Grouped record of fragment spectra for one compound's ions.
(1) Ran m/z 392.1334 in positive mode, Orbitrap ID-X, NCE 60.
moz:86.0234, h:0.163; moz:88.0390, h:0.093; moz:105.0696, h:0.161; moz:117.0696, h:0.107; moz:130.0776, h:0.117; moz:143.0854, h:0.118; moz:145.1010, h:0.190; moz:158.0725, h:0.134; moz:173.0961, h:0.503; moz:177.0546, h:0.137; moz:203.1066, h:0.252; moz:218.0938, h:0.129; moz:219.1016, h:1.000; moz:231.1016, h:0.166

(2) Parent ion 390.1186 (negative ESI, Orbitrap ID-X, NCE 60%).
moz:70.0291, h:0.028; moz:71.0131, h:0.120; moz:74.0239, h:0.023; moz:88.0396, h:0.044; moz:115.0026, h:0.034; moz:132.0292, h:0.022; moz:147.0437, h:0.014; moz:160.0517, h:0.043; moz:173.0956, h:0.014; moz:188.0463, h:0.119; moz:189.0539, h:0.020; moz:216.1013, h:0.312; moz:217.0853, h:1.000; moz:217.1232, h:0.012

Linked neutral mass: 391.1261 from 392.1334 as [M+H]+, 391.1259 from 390.1186 as [M-H]-
- Which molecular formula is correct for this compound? C19H21NO8
- Major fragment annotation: from the [M-H]- precursor, 217.0853 C13H13O3-, 216.1013 C13H14NO2-, 188.0463 C11H8O3-, 88.0396 C3H6NO2-, 71.0131 C3H3O2-
- SMILES: CCCc1cc(=O)oc2c(C)c(OCC(=O)NC(CC(=O)O)C(=O)O)ccc12
- What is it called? EiM07-16913
